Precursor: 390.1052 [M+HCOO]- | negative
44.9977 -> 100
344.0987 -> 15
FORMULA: C15H23NO4S2
PRECURSOR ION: C16H24NO6S2-
FRAGMENTS: 344.0987 C15H22NO4S2-
SMILES: Cc1cccc(CS(=O)(=O)N2CC(S(=O)(=O)CC(C)C)C2)c1
INSTRUMENT: Orbitrap ID-X
COLLISION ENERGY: NCE 15
